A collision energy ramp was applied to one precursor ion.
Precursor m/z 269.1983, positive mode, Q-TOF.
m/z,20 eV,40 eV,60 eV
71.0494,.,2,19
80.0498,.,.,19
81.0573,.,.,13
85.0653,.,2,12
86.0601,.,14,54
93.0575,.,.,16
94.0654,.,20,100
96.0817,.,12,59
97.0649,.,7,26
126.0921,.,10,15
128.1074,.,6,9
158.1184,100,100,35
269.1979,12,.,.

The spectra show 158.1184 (C8H16NO2+) as the strongest signal at low energy, with 94.0654 (C6H8N+) taking its place at high energy.
Adduct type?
[M+H]+
Propose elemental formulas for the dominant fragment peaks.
158.1184 C8H16NO2+, 126.0921 C7H12NO+, 97.0649 C6H9O+, 96.0817 C6H10N+, 94.0654 C6H8N+, 93.0575 C6H7N+, 86.0601 C4H8NO+, 85.0653 C5H9O+
Molecular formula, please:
C13H24N4O2
Predicted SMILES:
C(C)Cn1ncnc1CN1CC(OC)CC1COC
Putative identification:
5-{[(2S,4R)-4-methoxy-2-(methoxymethyl)pyrrolidin-1-yl]methyl}-1-propyl-1H-1,2,4-triazole
